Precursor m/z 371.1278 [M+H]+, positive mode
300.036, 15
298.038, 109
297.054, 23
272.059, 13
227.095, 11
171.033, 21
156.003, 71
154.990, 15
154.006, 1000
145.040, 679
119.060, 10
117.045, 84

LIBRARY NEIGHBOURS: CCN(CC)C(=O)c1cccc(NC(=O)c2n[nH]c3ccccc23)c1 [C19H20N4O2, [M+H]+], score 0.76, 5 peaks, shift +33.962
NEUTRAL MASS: 370.1197
CANDIDATE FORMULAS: C19H19ClN4O2 (+2.4 ppm), C25H14N4 (-3.6 ppm), C11H23ClN6O4S (+4.1 ppm), C14H21F3N2O4S (+8.4 ppm); 120 CHNOPSFCl formulas within 10 ppm
FORMULA: C19H19ClN4O2
FRAGMENTS: 298.038 C15H9ClN3O2+; 154.006 C7H5ClNO+; 145.040 C8H5N2O+; 117.045 C7H5N2+
RDBE: 12
SMILES: CC(C)CNC(=O)c1ccc(NC(=O)c2cnc3cc[nH]c3c2)cc1Cl
INSTRUMENT: Bruker timsTOF Pro 2
COLLISION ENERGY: 40 eV
CCS: 187.0
